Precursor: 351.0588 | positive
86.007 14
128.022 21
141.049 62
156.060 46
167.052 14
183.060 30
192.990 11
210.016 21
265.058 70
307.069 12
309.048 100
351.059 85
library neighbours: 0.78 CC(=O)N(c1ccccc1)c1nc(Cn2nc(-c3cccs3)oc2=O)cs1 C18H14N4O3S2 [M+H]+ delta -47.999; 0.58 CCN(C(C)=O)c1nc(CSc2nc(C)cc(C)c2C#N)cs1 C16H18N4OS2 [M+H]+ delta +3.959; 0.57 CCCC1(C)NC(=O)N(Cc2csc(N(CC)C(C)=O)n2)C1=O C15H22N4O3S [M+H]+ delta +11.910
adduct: [M+H]+
formula: C14H14N4O3S2
smiles: CCN(C(C)=O)c1nc(Cn2nc(-c3cccs3)oc2=O)cs1
name: N-ethyl-N-(4-{[2-oxo-5-(thiophen-2-yl)-2,3-dihydro-1,3,4-oxadiazol-3-yl]methyl}-1,3-thiazol-2-yl)acetamide
instrument: Bruker timsTOF Pro 2
collision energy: 20/40/60 eV combined
ccs: 177.7
